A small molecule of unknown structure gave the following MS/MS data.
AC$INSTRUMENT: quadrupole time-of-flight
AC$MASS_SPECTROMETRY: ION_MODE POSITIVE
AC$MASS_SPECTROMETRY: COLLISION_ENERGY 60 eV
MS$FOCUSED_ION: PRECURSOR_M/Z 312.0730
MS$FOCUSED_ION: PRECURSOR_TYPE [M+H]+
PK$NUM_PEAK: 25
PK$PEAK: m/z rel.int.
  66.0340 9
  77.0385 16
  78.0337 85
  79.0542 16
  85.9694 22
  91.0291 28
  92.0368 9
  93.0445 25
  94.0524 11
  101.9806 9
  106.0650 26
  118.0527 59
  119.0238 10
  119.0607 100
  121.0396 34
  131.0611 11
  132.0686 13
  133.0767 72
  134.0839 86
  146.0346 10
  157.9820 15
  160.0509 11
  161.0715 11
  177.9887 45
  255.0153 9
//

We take [M+H]+, so the intact neutral weighs 312.0730 - 1.0073 = 311.0657 Da.
Of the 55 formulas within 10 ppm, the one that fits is C12H11F2N5OS (+1.6 ppm, RDBE 9).
Product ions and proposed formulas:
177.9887 C4H2F2N3OS+, loss of C8H10N2
157.9820 C4HFN3OS+, loss of C8H11FN2
121.0396 C6H5N2O+, loss of C6H7F2N3S
119.0607 C7H7N2+, loss of C5H5F2N3OS
93.0445 C5H5N2+, loss of C7H7F2N3OS
91.0291 C5H3N2+, loss of C7H9F2N3OS
78.0337 C5H4N+, loss of C7H8F2N4OS
Our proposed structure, O=C(Nc1nnc(C(F)F)s1)c1ccc(NC2CC2)nc1, matches the formula C12H11F2N5OS.
